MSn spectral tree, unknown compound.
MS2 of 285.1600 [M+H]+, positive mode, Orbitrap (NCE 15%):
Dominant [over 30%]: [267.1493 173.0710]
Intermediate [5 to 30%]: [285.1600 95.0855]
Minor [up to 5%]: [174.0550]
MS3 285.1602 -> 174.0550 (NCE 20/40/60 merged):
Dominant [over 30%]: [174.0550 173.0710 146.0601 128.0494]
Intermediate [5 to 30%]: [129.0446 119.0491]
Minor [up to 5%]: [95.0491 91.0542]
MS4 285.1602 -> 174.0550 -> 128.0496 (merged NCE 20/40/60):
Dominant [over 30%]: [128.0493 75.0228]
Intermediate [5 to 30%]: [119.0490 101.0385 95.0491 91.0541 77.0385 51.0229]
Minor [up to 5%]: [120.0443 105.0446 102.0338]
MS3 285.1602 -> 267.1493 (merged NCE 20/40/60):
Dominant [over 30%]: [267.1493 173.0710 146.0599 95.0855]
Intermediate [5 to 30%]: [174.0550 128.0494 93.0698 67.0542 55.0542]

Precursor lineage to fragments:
C17H21N2O2+ -(H2O)-> C17H19N2O+
FORMULA	C17H20N2O2
SMILES	C1CCCCC1(O)CNC(=O)c1ccc2ccccc2n1
